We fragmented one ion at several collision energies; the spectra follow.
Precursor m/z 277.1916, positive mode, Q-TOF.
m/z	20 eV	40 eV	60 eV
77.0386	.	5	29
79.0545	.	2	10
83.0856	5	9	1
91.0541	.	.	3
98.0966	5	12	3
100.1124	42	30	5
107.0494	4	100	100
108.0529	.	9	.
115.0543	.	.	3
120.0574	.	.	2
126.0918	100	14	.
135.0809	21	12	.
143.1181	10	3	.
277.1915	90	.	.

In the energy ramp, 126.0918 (C7H12NO+) starts as the base peak and 107.0494 (C7H7O+) ends as it.
ADDUCT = [M+H]+
FRAGMENTS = 135.0809 C9H11O+, 126.0918 C7H12NO+, 107.0494 C7H7O+, 100.1124 C6H14N+, 98.0966 C6H12N+, 79.0545 C6H7+, 77.0386 C6H5+
FORMULA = C16H24N2O2
SMILES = CC(Cc1ccc(O)cc1)NC(=O)N1CCCCCC1
